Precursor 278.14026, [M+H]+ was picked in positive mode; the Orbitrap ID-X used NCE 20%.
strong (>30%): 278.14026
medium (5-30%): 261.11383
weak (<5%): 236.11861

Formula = C16H15N5
Rdbe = 12
Class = Indoles
Groups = benzene ring; indole
Smiles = N=C(N)c1ccc(-c2cc3ccc(C(=N)N)cc3[nH]2)cc1
Name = dapi
